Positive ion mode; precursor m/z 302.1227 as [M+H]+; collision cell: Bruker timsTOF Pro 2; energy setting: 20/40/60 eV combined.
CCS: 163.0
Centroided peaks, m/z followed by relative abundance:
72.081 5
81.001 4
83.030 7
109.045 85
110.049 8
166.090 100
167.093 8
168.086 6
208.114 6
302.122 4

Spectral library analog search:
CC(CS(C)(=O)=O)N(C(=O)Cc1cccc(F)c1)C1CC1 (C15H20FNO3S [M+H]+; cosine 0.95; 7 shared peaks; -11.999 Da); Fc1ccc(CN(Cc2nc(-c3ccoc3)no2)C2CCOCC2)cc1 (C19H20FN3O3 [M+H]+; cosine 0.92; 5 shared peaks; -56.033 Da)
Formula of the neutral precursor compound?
C14H20FNO3S
Which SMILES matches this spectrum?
CCS(=O)(=O)CC(C)N(C)C(=O)Cc1ccccc1F
